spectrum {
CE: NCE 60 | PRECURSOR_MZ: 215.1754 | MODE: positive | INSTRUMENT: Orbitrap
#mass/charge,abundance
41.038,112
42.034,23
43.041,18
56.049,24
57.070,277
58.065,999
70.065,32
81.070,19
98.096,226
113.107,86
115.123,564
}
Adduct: [M+H]+
Neutral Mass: 214.1681
Precursor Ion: C11H23N2O2+
Fragments: 115.123 C6H15N2+, 113.107 C6H13N2+, 98.096 C6H12N+, 70.065 C4H8N+, 58.065 C3H8N+, 57.070 C4H9+, 41.038 C3H5+
Neutral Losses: C5H8O2 (C5H8O2 (Boc group as isobutene + CO2)) to 115.123
Diagnostic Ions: 57.070 = butyl cation
Formula: C11H22N2O2
Rdbe: 2
Groups: secondary amine, carbamate, piperazine
Smiles: CC1CN(C(=O)OC(C)(C)C)C(C)CN1
